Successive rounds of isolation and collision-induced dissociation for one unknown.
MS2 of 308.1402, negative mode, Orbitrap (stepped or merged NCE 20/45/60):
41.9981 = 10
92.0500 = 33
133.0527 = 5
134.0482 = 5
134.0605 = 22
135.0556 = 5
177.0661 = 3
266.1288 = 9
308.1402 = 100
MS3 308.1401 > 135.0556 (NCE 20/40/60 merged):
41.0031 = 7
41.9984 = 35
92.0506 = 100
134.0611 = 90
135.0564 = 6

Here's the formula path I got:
C18H18N3O2- -(C11H11NO)-> C7H7N2O-
adduct: [M-H]-
formula: C18H19N3O2
smiles: CC(=O)Nc1ccc(C(=O)NCc2ccc(C3CC3)nc2)cc1
